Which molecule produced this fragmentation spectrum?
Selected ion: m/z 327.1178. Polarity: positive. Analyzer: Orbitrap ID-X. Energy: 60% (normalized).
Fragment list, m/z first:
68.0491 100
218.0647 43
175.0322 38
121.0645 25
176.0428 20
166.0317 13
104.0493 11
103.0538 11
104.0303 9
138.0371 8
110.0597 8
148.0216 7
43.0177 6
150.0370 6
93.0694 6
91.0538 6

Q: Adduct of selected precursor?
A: [M+H]+
Q: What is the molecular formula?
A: C13H13F3N6O
Q: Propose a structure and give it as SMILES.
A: Cc1noc(C)c1CN(C)c1cc(C(F)(F)F)nc2ncnn12
